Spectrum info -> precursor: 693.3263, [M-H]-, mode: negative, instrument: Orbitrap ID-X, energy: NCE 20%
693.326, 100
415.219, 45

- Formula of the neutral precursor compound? C33H43FN10O6
- Which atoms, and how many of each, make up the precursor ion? C33H42FN10O6-
- Identify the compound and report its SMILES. NC(=O)C(Cc1c[nH]c2ccccc12)NC(=O)CNC(=O)C(CCCN=C(N)N)NC(=O)C1CC(O)CN1C(=O)C(N)Cc1ccc(F)cc1
- State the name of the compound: Nemifitide
